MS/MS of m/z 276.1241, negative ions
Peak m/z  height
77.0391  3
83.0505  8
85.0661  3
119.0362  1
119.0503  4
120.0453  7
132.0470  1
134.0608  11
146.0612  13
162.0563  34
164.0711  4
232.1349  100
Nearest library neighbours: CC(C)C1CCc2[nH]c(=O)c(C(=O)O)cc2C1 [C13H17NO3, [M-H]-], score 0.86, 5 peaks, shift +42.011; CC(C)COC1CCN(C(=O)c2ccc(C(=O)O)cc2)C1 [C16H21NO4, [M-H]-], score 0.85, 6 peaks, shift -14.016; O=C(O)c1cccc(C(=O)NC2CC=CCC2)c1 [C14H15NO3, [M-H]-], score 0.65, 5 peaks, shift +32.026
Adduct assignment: [M-H]-
Which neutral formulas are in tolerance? C15H19NO4 (-0.1 ppm), C12H20FNO5 (-4.2 ppm), C6H18F3N7S (+6.2 ppm); 16 CHNOPSFCl formulas within 10 ppm
Molecular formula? C15H19NO4
What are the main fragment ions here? 232.1349 C14H18NO2-; 162.0563 C9H8NO2-; 146.0612 C9H8NO-
What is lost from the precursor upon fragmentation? CO2 (carbon dioxide) to 232.1349
Can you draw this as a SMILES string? O=C(O)c1ccc(C(=O)NCCOC2CCCC2)cc1
MS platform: Bruker timsTOF Pro 2
Which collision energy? 40 eV
Collision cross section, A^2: 181.4
